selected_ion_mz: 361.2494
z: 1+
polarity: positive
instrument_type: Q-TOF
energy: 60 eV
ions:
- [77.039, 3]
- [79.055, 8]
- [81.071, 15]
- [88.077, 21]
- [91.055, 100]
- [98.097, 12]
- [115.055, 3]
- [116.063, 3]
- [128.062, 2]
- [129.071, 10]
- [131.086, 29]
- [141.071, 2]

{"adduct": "[M+H]+", "formula": "C21H32N2O3", "groups": "amide, alcohol, tertiary amine, benzene ring, morpholine", "smiles": "CC(O)(CCc1ccccc1)C(=O)NCC1(N2CCOCC2)CCCC1", "name": "2-hydroxy-2-methyl-N-{[1-(morpholin-4-yl)cyclopentyl]methyl}-4-phenylbutanamide"}
